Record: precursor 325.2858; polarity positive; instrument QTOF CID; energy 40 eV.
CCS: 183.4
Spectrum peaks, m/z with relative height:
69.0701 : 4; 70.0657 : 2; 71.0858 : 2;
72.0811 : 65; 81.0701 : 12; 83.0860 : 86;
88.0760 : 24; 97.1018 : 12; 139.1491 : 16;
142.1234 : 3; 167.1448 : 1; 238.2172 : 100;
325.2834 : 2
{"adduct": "[M+H]+", "neutral_mass": "324.2777", "precursor_ion": "C19H37N2O2+", "fragments": "238.2172 C15H28NO+, 83.0860 C6H11+, 72.0811 C4H10N+", "neutral_losses": "C4H9NO (morpholine) to 238.2172", "formula": "C19H36N2O2", "rdbe": "3", "groups": "amide; tertiary amine; morpholine", "smiles": "CC(C)(C)C1CCC(C(=O)NCC(C)(C)N2CCOCC2)CC1"}
